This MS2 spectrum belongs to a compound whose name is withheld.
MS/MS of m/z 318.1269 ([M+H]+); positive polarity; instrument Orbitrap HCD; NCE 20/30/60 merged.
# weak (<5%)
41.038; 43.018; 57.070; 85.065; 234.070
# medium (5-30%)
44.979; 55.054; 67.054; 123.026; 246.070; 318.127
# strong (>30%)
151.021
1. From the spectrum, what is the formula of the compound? C16H19N3O2S
2. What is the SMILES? n1(C2CCOCC2)cc(NC(=O)c2ccccc2SC)cn1
